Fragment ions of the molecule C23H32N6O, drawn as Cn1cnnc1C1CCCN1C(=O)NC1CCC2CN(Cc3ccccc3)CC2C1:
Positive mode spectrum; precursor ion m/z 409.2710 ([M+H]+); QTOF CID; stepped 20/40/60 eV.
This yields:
m/z: 70.066; Int: 23 [C4H8N+] | m/z: 84.057; Int: 100 [C3H6N3+] | m/z: 91.055; Int: 41 [C7H7+] | m/z: 153.114; Int: 51 [C7H13N4+] | m/z: 165.103; Int: 4 [C9H13N2O+] | m/z: 214.159; Int: 4 [C15H20N+] | m/z: 257.166; Int: 84 [C16H21N2O+] | m/z: 409.272; Int: 92 [C23H33N6O+]
